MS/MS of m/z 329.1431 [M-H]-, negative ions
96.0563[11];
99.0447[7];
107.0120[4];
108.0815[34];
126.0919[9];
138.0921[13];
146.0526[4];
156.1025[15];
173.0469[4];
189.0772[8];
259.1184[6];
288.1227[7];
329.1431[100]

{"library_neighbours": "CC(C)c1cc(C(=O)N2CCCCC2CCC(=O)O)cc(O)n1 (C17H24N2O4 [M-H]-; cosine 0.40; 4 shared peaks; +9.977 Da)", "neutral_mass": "330.1503", "formula": "C14H20F2N4O3", "fragments": "259.1184 C13H15N4O2-, 189.0772 C9H9N4O-, 156.1025 C8H14NO2-, 138.0921 C8H12NO-, 126.0919 C7H12NO-, 108.0815 C7H10N-, 99.0447 C5H7O2-, 96.0563 C4H6N3-", "smiles": "Cn1ncc(NC(=O)N2CCOC(C3CCCO3)C2)c1C(F)F", "instrument": "Orbitrap ID-X", "collision_energy": "NCE 20/30/60 merged"}
